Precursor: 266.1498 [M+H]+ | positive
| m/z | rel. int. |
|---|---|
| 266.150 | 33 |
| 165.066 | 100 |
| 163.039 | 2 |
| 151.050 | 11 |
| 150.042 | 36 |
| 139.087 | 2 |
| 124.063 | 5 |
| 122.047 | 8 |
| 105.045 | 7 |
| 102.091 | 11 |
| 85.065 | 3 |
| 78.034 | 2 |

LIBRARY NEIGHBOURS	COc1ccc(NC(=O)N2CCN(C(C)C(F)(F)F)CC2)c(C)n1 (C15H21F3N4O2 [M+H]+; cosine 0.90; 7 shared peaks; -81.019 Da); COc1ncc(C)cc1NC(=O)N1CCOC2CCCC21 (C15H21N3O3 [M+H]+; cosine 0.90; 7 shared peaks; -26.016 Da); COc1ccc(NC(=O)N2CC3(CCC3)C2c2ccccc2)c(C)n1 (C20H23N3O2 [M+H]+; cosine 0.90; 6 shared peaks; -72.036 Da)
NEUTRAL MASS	265.1426
FORMULA	C13H19N3O3
GROUPS	methoxy, urea, pyridine
SMILES	COc1ccc(NC(=O)NCC2CCCO2)c(C)n1
INSTRUMENT	Orbitrap ID-X
COLLISION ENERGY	NCE 20/30/60 merged
